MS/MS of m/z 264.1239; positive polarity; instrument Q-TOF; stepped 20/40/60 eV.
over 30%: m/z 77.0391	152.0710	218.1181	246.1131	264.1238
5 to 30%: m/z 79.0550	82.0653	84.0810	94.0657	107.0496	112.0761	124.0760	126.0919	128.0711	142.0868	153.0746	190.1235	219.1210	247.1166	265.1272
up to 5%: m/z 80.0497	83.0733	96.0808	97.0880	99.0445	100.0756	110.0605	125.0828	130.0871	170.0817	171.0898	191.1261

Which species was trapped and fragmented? [M+H]+. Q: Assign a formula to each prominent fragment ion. 246.1131 C14H16NO3+, 218.1181 C13H16NO2+, 152.0710 C8H10NO2+, 142.0868 C7H12NO2+, 126.0919 C7H12NO+, 107.0496 C7H7O+, 84.0810 C5H10N+, 77.0391 C6H5+. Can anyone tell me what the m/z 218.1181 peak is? C13H16NO2+. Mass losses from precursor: H2O (water) to 246.1131, CH2O2 (formic acid (or H2O + CO)) to 218.1181. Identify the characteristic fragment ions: 84.0810 = tetrahydropyridinium (piperidine type); 77.0391 = phenyl. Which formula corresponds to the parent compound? C14H17NO4. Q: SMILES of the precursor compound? C1(C(=O)O)CCCN(C(=O)COc2ccccc2)C1.
